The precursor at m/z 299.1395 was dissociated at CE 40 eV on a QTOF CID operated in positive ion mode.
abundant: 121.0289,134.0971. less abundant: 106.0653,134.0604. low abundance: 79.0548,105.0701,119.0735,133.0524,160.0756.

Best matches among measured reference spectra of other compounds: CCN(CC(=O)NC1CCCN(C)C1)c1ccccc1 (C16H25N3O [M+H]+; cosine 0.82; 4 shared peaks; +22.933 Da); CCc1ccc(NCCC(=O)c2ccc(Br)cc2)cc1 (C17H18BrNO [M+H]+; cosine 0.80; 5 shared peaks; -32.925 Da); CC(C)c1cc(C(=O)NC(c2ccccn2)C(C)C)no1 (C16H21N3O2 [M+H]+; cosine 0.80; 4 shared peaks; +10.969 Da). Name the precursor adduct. [M+H]+. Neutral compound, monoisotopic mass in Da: 298.1317. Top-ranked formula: C17H18N2O3. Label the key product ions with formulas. 134.0971 C9H12N+, 134.0604 C8H8NO+, 133.0524 C8H7NO+, 121.0289 C7H5O2+, 106.0653 C7H8N+. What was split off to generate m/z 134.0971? C8H7NO3. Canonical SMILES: CCc1cccc(NC(=O)COc2ccccc2C(N)=O)c1.
